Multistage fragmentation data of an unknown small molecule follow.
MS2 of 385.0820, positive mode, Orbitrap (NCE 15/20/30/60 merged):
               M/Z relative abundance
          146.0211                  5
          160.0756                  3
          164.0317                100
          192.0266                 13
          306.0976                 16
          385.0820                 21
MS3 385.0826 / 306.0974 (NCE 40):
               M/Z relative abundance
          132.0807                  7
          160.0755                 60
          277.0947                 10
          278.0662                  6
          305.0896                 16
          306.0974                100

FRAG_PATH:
C17H16F3N2O3S+, minus CH3O2S gives C16H13F3N2O+
Determine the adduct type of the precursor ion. [M+H]+. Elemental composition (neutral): C17H15F3N2O3S. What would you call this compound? 7-methanesulfonyl-1-[5-(trifluoromethyl)pyridine-2-carbonyl]-1,2,3,4-tetrahydroquinoline. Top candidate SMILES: CS(=O)(=O)c1ccc2c(c1)N(C(=O)c1ccc(C(F)(F)F)cn1)CCC2.
